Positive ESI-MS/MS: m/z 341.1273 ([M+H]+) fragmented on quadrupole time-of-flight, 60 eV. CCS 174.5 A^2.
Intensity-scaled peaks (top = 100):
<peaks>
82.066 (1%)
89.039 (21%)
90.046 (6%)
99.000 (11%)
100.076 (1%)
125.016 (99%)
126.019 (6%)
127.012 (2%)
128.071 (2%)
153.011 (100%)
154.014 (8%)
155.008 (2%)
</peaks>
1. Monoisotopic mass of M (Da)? 340.1190
2. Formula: C16H21ClN2O4
3. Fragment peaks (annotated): 153.011 C8H6ClO+; 125.016 C7H6Cl+; 89.039 C7H5+
4. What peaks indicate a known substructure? 125.016 = chlorobenzyl
5. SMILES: Cc1ccc(C(=O)N2CCOC(CN(C)CC(=O)O)C2)c(Cl)c1
